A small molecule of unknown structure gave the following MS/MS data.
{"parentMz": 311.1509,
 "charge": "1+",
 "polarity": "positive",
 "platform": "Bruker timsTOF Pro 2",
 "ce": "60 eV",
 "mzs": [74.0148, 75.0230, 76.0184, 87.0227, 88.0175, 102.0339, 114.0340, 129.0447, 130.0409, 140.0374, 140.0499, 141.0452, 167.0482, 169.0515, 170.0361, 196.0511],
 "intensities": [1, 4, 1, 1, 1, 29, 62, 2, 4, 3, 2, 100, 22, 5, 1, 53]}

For [M+H]+ the neutral molecule weighs 311.1509 - 1.0073 = 310.1436.
Got 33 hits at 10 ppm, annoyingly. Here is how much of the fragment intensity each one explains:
C17H18N4O2 +2.1 ppm, 100%
C10H15FN10O +7.1 ppm, 98%
C12H16F2N8 -9.6 ppm, 80%
C15H17F3N4 +10.0 ppm, 90%
Consensus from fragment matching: C17H18N4O2 (+2.1 ppm error, RDBE 11).
Explaining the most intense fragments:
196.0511 C11H6N3O+, loss of C6H13NO
141.0452 C9H5N2+, loss of C8H14N2O2
140.0374 C9H4N2+, loss of C8H15N2O2
130.0409 C7H4N3+, loss of C10H15NO2
102.0339 C7H4N+, loss of C10H15N3O2
75.0230 C6H3+, loss of C11H16N4O2
Substructure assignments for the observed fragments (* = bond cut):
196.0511 *C(=O)c1ccn(-c2cccc(C#N)c2)n1
141.0452 *c1cccc(-n2ccc(*)n2)c1
140.0374 *c1cccc(-n2ccc(*)n2)c1
102.0339 *c1cccc(C#N)c1
Annotation: C(=O)(c1ccn(-c2cccc(C#N)c2)n1)N1CCCOC(C)C1, C17H18N4O2
